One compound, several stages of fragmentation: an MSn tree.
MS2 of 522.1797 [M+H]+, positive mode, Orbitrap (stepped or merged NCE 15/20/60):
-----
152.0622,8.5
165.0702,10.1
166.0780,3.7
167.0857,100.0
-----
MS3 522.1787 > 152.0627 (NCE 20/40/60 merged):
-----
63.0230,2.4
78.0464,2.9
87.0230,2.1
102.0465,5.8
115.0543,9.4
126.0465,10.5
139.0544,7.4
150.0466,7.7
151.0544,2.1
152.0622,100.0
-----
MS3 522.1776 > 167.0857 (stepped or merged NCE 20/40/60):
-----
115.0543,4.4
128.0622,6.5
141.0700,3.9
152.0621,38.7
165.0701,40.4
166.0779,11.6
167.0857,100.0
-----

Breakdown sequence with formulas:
C28H29ClN3O5+ -(C15H18ClN3O5)-> C13H11+
1. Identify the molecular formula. C28H28ClN3O5
2. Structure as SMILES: O=C(COCC(=O)N1CCN(C(c2ccccc2)c2ccccc2)CC1)Nc1ccc(Cl)cc1C(=O)O
